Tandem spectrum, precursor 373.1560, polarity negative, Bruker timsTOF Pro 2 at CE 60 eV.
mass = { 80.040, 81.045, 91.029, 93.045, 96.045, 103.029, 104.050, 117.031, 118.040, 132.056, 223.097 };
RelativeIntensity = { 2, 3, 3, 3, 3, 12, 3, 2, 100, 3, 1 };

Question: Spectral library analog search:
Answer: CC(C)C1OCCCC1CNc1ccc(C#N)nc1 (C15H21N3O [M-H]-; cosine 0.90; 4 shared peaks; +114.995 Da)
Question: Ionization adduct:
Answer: [M+Cl]-
Question: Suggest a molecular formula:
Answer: C18H22N6O
Question: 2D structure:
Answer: CCN1C(=O)CCC(CNc2ccnc(C#N)c2)C1c1nccn1C
